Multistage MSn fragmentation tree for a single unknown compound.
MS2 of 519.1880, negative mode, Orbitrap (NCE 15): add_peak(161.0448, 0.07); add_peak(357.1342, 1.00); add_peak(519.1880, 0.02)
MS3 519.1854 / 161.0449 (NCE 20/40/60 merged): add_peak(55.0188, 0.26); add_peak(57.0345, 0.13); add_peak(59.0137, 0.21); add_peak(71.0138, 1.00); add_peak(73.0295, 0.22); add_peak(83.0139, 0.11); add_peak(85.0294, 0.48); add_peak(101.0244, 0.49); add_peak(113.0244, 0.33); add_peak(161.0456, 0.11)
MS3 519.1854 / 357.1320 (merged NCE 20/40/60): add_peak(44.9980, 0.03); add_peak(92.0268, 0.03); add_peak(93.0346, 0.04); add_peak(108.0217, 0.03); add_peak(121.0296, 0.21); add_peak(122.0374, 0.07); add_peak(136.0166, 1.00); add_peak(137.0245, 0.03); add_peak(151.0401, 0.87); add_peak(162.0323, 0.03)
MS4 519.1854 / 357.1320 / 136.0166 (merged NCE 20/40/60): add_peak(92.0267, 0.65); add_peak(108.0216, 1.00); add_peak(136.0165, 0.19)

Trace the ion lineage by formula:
C26H31O11-, minus C20H22O6 gives C6H9O5-
C26H31O11-, minus C6H10O5 gives C20H21O6-, minus C13H17O3 gives C7H4O3-
{"adduct": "[M-H]-", "formula": "C26H32O11", "class": "Lignans, neolignans and related compounds / Lignan glycosides", "np_class": "Shikimates and Phenylpropanoids > Lignans > Furofuranoid lignans", "name": "Epipinoresinol-4'-O-|A-D-glucoside", "smiles": "COc1cc(C2OCC3C(c4ccc(OC5OC(CO)C(O)C(O)C5O)c(OC)c4)OCC23)ccc1O", "reported_from": "Cistanche tubulosa, Cistanche phelypaea, Balanophora japonica, among others"}
